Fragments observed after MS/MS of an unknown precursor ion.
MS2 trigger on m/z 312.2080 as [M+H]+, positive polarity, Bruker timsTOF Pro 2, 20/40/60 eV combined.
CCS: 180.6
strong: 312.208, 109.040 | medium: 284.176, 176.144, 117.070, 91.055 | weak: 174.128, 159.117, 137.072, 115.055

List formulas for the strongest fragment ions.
284.176 C17H22N3O+; 176.144 C12H18N+; 109.040 C5H5N2O+
NEUTRAL_LOSSES:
C2H4 (ethylene) to 284.176
Can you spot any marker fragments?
91.055 = benzyl/tropylium
Candidate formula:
C19H25N3O
Deduced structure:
CCn1nc(C)cc1C(=O)N1CCC(c2ccccc2)C(C)C1
